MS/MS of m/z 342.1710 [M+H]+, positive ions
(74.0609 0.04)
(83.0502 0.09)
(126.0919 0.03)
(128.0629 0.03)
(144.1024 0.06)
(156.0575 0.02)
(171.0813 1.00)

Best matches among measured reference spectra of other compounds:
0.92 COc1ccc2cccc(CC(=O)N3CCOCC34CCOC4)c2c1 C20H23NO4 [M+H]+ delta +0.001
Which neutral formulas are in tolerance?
C20H23NO4 (+3.0 ppm), C21H24FNS (+7.0 ppm), C11H22F3N7S (+8.1 ppm), C13H28FN3O2S2 (+8.9 ppm); 40 CHNOPSFCl formulas within 10 ppm
Give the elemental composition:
C20H23NO4
Double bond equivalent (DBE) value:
10
Structure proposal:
c1c(OC)ccc2cccc(CC(=O)N3CCOC4(CCOC4)C3)c12
Instrument:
Bruker timsTOF Pro 2
CE:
40 eV
CCS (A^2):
179.3
